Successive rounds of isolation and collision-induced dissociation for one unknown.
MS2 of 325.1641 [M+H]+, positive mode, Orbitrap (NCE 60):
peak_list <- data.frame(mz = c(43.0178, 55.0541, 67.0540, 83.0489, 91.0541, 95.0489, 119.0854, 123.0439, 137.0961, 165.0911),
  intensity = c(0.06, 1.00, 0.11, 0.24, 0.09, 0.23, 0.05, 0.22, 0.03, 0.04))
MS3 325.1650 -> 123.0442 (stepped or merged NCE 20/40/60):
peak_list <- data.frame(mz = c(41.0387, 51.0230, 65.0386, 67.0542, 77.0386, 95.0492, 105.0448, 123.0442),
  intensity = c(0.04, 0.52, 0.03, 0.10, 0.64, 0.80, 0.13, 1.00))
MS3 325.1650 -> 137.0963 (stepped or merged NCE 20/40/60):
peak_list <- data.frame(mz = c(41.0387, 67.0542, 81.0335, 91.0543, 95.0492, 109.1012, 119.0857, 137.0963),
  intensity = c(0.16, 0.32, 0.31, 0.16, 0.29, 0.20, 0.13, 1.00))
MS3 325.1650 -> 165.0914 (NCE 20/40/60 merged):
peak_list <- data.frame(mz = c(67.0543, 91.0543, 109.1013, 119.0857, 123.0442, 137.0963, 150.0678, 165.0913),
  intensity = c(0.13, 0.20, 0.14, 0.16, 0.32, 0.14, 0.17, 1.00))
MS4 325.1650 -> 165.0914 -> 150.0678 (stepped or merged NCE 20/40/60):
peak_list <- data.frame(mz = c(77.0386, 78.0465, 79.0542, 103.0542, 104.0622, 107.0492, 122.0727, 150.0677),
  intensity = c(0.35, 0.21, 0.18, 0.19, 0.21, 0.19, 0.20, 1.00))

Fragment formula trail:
C17H25O6+ -(C10H18O4)-> C7H7O2+
C17H25O6+ -(C8H12O5)-> C9H13O+
C17H25O6+ -(C7H12O4)-> C10H13O2+ -(CH3)-> C9H10O2+
Write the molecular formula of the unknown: C17H24O6
Output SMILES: CC=C(C)C(=O)OC1C=C(CO)C(=O)C(OC(C)=O)C1C(C)C
Where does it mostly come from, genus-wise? Sphaeranthus
